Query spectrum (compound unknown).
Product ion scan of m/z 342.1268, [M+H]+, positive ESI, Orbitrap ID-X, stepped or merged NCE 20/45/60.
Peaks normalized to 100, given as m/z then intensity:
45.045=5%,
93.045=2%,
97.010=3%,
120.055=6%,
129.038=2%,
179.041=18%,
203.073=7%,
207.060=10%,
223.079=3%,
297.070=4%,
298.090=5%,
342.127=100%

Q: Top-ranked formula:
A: C16H13F2N7
Q: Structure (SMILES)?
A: CCc1nn(-c2cc(Nc3c(F)cccc3F)ncn2)c(N)c1C#N
